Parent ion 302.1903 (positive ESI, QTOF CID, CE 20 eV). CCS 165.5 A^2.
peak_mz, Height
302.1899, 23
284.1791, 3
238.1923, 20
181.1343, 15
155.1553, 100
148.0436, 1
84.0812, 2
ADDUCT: [M+H]+
FORMULA: C14H27N3O2S
SMILES: CC(CS(C)=O)NC(=O)N1CCC(CN2CCCC2)C1
NAME: N-(1-methanesulfinylpropan-2-yl)-3-[(pyrrolidin-1-yl)methyl]pyrrolidine-1-carboxamide
